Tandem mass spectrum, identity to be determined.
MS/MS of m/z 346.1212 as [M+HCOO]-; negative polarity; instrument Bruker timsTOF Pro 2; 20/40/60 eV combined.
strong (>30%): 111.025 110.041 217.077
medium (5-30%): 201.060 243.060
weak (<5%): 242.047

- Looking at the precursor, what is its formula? C17H17FN3O4-
- Proposed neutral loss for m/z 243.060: C4H9NO2
- So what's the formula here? C16H16FN3O2
- IHD? 10
- Which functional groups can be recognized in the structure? urea, benzene ring, pyridine, aryl fluoride
- Structure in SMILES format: O=C(NCc1cccnc1Oc1cccc(F)c1)NC1CC1
